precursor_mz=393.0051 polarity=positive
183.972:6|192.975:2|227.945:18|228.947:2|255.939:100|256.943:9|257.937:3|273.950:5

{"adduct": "[M+H]+", "neutral_mass": "391.9965", "formula": "C15H12Cl2F2N2O2S", "precursor_ion": "C15H13Cl2F2N2O2S+", "fragments": "255.939 C10H4Cl2NOS+", "name": "2-(3,4-dichlorophenyl)-4-[(3S)-3-(difluoromethoxy)pyrrolidine-1-carbonyl]-1,3-thiazole", "smiles": "O=C(c1csc(-c2ccc(Cl)c(Cl)c2)n1)N1CCC(OC(F)F)C1", "instrument": "Bruker timsTOF Pro 2", "collision_energy": "40 eV", "ccs": "186.2"}
